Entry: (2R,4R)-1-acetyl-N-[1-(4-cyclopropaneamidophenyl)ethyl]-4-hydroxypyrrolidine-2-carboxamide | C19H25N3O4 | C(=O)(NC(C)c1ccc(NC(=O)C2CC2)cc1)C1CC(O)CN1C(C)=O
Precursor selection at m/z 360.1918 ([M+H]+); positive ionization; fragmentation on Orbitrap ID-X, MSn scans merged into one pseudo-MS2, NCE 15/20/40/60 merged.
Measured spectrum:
tall | 120.0806 [C8H10N+] 188.1070 [C12H14NO+]
medium | 69.0333 [C4H5O+] 77.0385 [C6H5+] 93.0572 [C6H7N+] 95.0490 [C6H7O+] 103.0541 [C8H7+]
short | 41.0386 [C3H5+] 51.0229 [C4H3+] 65.0385 91.0541 [C7H7+] 93.0698 94.0650 [C6H8N+] 118.0650 [C8H8N+]
